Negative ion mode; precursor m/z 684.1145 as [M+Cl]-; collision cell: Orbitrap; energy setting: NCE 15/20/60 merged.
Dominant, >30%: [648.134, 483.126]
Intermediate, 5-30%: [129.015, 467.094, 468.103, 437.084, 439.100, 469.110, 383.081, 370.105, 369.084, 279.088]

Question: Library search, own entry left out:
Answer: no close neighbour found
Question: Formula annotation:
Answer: C31H25F2N5O7S
Question: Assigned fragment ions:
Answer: 648.134 C31H24F2N5O7S-
Question: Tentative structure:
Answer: COc1ncc(-c2ccc3c(Nc4cc(Oc5cc(F)cc(F)c5)cc(C(=O)O)c4)c(S(=O)(=O)NC4CC4)cnc3c2)c(OC)n1
